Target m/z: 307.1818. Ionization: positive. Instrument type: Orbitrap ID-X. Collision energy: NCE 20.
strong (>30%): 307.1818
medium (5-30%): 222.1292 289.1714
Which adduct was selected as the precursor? [M+H]+
Empirical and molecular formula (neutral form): C17H23FN2O2
Propose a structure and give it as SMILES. O=C(NC1CN(Cc2cccc(F)c2)CCC1CO)C1CC1
